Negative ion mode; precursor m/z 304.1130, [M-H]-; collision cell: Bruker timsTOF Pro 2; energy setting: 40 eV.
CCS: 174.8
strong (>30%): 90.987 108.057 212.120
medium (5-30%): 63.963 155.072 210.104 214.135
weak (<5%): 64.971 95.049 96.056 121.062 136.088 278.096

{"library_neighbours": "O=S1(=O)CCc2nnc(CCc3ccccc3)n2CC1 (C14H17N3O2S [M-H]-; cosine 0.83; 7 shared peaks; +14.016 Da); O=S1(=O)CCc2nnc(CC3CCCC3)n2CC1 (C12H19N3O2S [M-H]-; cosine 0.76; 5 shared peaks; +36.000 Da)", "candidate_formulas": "C15H19N3O2S (+1.6 ppm), C12H17F2N3O4 (+5.1 ppm), C7H15F4N7O2 (-6.7 ppm), C16H20NO3P (+7.2 ppm); 39 CHNOPSFCl formulas within 10 ppm", "formula": "C15H19N3O2S", "name": "3-(3-phenylpropyl)-5H,6H,8H,9H-7lambda6-[1,2,4]triazolo[4,3-d][1,4]thiazepine-7,7-dione", "smiles": "O=S1(=O)CCc2nnc(CCCc3ccccc3)n2CC1"}
